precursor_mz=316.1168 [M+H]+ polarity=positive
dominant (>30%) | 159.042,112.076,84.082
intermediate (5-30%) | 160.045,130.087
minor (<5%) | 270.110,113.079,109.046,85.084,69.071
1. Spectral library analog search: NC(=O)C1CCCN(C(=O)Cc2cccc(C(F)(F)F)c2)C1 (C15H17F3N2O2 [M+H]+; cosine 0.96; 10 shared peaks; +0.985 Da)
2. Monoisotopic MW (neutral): 315.1082
3. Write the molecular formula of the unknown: C15H16F3NO3
4. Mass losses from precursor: CH2O2 (formic acid (or H2O + CO)) to 270.110
5. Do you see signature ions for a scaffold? 84.082 = tetrahydropyridinium (piperidine type)
6. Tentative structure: O=C(O)C1CCCN(C(=O)Cc2ccc(C(F)(F)F)cc2)C1
7. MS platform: Bruker timsTOF Pro 2
8. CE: 40 eV
9. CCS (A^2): 169.1
